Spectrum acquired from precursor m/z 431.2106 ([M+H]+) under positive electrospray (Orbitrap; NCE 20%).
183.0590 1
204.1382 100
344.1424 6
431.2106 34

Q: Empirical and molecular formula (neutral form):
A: C22H30N4O3S
Q: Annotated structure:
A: Cc1ccc(C(CN2CCOCC2)NC(=O)C(=O)NCCc2sc(C)nc2C)cc1
